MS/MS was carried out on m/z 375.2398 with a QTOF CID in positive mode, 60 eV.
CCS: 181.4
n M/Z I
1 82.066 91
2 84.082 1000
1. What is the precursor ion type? [M+H]+
2. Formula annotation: C20H30N4O3
3. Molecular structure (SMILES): COc1cccc(NC(=O)CCN2CCN(C(=O)C3CCCN3C)CC2)c1
